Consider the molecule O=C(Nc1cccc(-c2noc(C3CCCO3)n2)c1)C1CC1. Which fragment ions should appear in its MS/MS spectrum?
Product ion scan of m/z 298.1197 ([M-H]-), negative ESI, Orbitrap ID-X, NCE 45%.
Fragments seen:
MAJOR	139.051 [C6H7N2O2-] 158.035 [C8H4N3O-] 200.082 [C11H10N3O-]
MODERATE	132.056 [C7H6N3-] 198.067 [C11H8N3O-] 199.074 [C11H9N3O-]
MINOR	131.049 [C7H5N3-]
